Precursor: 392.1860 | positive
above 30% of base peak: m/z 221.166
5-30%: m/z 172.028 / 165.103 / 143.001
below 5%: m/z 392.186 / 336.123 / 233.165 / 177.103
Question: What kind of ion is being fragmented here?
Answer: [M+H]+
Question: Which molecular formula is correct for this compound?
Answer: C19H26ClN5O2
Question: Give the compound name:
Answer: 1-(1-tert-butyl-1H-pyrazol-4-yl)-2-(4-chloro-1-methyl-1H-pyrazole-3-carbonyl)-7-oxa-2-azaspiro[3.5]nonane
Question: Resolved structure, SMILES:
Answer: Cn1cc(Cl)c(C(=O)N2CC3(CCOCC3)C2c2cnn(C(C)(C)C)c2)n1
Question: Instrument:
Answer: Bruker timsTOF Pro 2
Question: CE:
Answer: 20 eV
Question: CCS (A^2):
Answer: 198.2
